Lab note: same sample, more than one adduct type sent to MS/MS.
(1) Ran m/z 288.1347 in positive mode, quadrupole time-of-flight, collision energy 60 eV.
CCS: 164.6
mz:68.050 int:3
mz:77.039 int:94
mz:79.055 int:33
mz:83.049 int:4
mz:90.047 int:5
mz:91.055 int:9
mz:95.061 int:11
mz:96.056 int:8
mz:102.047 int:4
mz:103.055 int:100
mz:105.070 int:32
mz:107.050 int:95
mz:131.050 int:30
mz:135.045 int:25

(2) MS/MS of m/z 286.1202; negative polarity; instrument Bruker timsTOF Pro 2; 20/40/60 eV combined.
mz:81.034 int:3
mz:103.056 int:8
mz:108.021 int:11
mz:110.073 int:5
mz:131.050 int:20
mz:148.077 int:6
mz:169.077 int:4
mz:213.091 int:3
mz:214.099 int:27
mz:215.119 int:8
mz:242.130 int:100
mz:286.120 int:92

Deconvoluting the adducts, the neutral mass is 287.1274 from 288.1347 as [M+H]+, 287.1275 from 286.1202 as [M-H]-.
FORMULA: C15H17N3O3
FRAGMENTS: from the [M+H]+ precursor, 107.050 C7H7O+; 105.070 C8H9+; 103.055 C8H7+; 79.055 C6H7+; 77.039 C6H5+
SMILES: CCn1cc(NC(=O)CCc2ccc(C(=O)O)cc2)cn1
